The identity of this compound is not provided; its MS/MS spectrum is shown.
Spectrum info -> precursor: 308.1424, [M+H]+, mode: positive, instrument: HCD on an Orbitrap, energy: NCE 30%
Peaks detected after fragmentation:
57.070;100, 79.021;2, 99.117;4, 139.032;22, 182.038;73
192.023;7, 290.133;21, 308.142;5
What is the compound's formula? C15H21N3O2S. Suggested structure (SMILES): c1cn2c(=O)c(NC(=O)C(CCC)CCC)c(C)nc2s1.
